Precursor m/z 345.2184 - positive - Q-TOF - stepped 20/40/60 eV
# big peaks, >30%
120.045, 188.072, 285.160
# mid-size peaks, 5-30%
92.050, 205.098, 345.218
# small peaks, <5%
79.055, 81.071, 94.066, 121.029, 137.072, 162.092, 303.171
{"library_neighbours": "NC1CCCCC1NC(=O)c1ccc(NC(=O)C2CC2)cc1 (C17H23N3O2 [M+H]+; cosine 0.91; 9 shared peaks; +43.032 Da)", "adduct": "[M+H]+", "candidate_formulas": "C10H29FN8O2S (-2.0 ppm), C19H33ClO3 (-2.0 ppm), C20H28N2O3 (+3.3 ppm), C15H28F4N2O2 (+7.1 ppm); 26 CHNOPSFCl formulas within 10 ppm", "formula": "C20H28N2O3", "fragments": "285.160 C17H21N2O2+, 205.098 C11H13N2O2+, 188.072 C11H10NO2+, 120.045 C7H6NO+, 92.050 C6H6N+", "smiles": "CC(C)OC1CCC(NC(=O)c2ccc(NC(=O)C3CC3)cc2)CC1"}
